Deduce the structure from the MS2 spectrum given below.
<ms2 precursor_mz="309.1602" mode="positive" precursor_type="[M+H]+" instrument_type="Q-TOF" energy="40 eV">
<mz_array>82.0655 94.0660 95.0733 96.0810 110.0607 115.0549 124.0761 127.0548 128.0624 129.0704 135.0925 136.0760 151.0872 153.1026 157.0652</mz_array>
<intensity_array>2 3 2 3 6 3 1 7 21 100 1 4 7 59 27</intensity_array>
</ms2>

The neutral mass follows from [M+H]+ as 309.1602 - 1.0073 = 308.1529 Da.
26 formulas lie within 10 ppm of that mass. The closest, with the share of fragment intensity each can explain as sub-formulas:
C19H20N2O2 +1.4 ppm, 100%
C16H21FN2O3 -2.3 ppm, 100%
C12H17FN8O +6.5 ppm, 100%
C16H24N2O2S -9.5 ppm, 100%
Coverage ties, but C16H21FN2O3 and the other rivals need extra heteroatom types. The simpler C19H20N2O2 is right (+1.4 ppm; RDBE 11).
My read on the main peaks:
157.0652 C11H9O+, loss of C8H12N2O
153.1026 C8H13N2O+, loss of C11H8O
151.0872 C8H11N2O+, loss of C11H10O
129.0704 C10H9+, loss of C9H12N2O2
128.0624 C10H8+, loss of C9H13N2O2
127.0548 C10H7+, loss of C9H14N2O2
110.0607 C6H8NO+, loss of C13H13NO
Fragment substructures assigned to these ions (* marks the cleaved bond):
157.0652 *C(=O)C1C2Cc3ccccc3C21
153.1026 *N1CCC(c2ncco2)CC1
151.0872 *N1CCC(c2ncco2)CC1
129.0704 *C1C2Cc3ccccc3C12
Correct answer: C12c3ccccc3CC1C2C(=O)N1CCC(c2ncco2)CC1 with formula C19H20N2O2
